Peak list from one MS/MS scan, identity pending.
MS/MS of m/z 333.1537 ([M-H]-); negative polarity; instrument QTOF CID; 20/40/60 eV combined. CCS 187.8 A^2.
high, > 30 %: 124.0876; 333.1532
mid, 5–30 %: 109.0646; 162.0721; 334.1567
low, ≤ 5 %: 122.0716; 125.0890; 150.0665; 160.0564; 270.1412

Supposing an [M-H]- ion, M works out to 333.1537 + 1.0073 = 334.1610 Da.
Formula: C17H20F2N4O, +1.4 ppm, RDBE 9 (one of 40 candidates at 10 ppm).
My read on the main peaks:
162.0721 C10H9FN-, loss of C7H10FN3O
124.0876 C6H10N3-, loss of C11H9F2NO
Each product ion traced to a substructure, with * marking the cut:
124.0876 *Nc1cc(CC)nn1C
Identified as C1(c2c(F)cccc2F)CCN(C(=O)Nc2cc(CC)nn2C)C1 (molecular formula C17H20F2N4O).
